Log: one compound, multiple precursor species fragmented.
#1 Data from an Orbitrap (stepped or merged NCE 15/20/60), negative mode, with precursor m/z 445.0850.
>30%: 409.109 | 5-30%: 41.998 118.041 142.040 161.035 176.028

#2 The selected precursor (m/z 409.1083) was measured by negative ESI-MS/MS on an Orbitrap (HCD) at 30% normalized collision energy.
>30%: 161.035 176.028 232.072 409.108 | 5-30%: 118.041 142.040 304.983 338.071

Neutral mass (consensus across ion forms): 410.1156 from 445.0850 as [M+Cl]-; 410.1156 from 409.1083 as [M-H]-
Formula: C19H18N6O3S. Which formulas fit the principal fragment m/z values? from the [M+Cl]- precursor, 409.109 C19H17N6O3S-, 176.028 C8H6N3S-, 41.998 CNO-. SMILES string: NC(=O)CCNC(=O)c1ccc(NC(=O)c2csc(Nc3ccccn3)n2)cc1.
